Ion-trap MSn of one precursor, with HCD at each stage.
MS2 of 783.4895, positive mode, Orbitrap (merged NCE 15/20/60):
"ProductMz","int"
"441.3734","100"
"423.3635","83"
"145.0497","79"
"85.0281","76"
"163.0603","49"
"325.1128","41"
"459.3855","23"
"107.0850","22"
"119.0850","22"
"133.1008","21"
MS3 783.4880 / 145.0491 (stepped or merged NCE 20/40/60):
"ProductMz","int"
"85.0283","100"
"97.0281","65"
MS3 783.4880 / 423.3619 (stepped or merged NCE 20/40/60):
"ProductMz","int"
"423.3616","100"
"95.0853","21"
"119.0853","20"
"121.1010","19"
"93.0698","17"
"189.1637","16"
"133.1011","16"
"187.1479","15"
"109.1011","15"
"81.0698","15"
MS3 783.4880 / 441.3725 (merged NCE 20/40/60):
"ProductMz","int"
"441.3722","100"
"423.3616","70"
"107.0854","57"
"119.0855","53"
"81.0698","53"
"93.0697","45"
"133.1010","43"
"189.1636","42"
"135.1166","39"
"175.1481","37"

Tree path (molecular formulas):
C42H71O13+, minus C36H62O9 gives C6H9O4+
C42H71O13+, minus C12H24O12 gives C30H47O+
C42H71O13+, minus C12H22O11 gives C30H49O2+
- Which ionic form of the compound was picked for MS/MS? [M+H-H2O]+
- Assigned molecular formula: C42H72O14
- SMILES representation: C12CCC(O)C(C)(C)C1=CCC1C2(C)C(O)CC2(C)C(C(C)CCC(OC3OC(CO)C(O)C(O)C3OC3OC(CO)C(O)C(O)C3O)C(C)(C)O)CCC12C
- Structure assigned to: Mogroside II-A
